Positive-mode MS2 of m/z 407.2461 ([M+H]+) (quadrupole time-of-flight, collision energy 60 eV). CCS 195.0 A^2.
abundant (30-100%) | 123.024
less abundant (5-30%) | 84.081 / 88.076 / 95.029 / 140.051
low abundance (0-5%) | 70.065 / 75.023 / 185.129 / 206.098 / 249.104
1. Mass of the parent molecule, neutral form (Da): 406.2380
2. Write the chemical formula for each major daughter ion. 123.024 C7H4FO+; 95.029 C6H4F+; 88.076 C4H10NO+
3. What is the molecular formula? C21H31FN4O3
4. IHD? 8
5. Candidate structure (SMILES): CC(C)(CNC(=O)N1CCC(NC(=O)c2ccc(F)cc2)CC1)N1CCOCC1
